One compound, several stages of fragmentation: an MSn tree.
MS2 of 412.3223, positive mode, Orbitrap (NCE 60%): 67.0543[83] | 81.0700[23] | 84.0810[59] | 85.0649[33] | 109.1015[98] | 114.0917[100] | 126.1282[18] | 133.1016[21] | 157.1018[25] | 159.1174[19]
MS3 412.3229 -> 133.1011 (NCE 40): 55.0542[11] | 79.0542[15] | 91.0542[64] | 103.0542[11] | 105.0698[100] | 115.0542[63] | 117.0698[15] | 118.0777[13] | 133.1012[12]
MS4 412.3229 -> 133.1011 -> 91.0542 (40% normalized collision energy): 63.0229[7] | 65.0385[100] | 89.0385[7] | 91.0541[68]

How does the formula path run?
C27H42NO2+ -(C17H29NO2)-> C10H13+ -(C3H6)-> C7H7+
Ionization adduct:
[M+H]+
MolecularFormula:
C27H41NO2
2D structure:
CC1=C2CC3C(CC=C4CC(O)CCC43C)C2CCC12OC1CC(C)CNC1C2C
Assigned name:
Cyclopamine
Taxonomic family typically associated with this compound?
Melanthiaceae
